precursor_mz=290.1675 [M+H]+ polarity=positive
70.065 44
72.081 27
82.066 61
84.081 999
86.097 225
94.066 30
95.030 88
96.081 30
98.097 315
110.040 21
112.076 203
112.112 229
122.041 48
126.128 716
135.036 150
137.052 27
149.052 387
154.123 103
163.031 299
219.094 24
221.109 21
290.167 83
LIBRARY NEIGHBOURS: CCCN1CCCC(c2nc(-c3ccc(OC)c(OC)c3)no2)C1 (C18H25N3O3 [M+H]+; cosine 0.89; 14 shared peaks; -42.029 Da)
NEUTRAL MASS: 289.1590
FORMULA: C16H20FN3O
FRAGMENTS: 163.031 C8H4FN2O+; 149.052 C8H6FN2+; 126.128 C8H16N+; 98.097 C6H12N+; 84.081 C5H10N+
DIAGNOSTIC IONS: 84.081 = tetrahydropyridinium (piperidine type)
SMILES: CCCN1CCCC(c2nc(-c3ccc(F)cc3)no2)C1
INSTRUMENT: Bruker timsTOF Pro 2
COLLISION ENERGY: 40 eV
